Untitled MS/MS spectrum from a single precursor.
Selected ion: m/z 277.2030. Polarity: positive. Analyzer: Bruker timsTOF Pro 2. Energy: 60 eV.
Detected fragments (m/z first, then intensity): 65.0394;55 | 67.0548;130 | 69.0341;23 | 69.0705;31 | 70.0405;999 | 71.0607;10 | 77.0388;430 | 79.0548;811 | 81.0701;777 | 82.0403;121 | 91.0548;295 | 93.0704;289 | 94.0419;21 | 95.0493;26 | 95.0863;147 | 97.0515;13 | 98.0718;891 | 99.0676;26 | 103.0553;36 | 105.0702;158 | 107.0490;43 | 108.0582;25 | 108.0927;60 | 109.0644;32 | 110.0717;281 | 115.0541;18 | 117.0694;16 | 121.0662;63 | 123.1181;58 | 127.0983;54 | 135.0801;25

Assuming [M+H]+, what neutral mass results? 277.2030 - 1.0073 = 276.1957 Da.
At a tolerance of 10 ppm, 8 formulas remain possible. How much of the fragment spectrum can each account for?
C12H25FN4O2 -1.6 ppm, 54%
C15H24N4O +2.6 ppm, 99%
C8H21FN10 +8.2 ppm, 81%
The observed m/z 121.0662 matches C8H9O+, which is contained in C15H24N4O and absent from C8H21FN10.
Scoring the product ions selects C15H24N4O (mass error +2.6 ppm, RDBE 6).
Interpretation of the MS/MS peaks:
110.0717 C5H8N3+, loss of C10H17NO
105.0702 C8H9+, loss of C7H16N4O
98.0718 C4H8N3+, loss of C11H17NO
93.0704 C7H9+, loss of C8H16N4O
91.0548 C7H7+, loss of C8H18N4O
81.0701 C6H9+, loss of C9H16N4O
79.0548 C6H7+, loss of C9H18N4O
77.0388 C6H5+, loss of C9H20N4O
70.0405 C2H4N3+, loss of C13H21NO
Assign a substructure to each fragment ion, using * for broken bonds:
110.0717 *Cc1nncn1CC
98.0718 *c1nncn1CC
70.0405 *c1nncn1*
Thus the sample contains N-[(4-ethyl-4H-1,2,4-triazol-3-yl)methyl]-2,2-dimethyl-3-(2-methylprop-1-en-1-yl)cyclopropane-1-carboxamide (C15H24N4O), drawn as n1cn(CC)c(CNC(=O)C2C(C=C(C)C)C2(C)C)n1.
